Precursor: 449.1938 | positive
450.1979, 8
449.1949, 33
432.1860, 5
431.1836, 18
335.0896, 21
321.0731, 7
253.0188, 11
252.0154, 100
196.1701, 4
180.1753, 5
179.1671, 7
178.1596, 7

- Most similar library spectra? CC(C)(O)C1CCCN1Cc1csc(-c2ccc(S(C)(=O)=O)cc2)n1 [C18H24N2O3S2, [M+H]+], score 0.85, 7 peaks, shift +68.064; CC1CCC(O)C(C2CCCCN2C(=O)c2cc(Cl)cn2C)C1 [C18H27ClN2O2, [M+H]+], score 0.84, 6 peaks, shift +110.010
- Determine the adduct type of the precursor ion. [M+H]+
- Formula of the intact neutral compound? C23H32N2O3S2
- Neutral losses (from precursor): H2O (water) to 431.1836
- Exam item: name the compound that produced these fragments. 2-(1-{[2-(4-methanesulfonylphenyl)-1,3-thiazol-4-yl]methyl}piperidin-2-yl)-4-methylcyclohexan-1-ol
- Structural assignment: CC1CCC(O)C(C2CCCCN2Cc2csc(-c3ccc(S(C)(=O)=O)cc3)n2)C1
- Which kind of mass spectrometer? Bruker timsTOF Pro 2
- Which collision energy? 40 eV
- CCS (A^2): 215.2
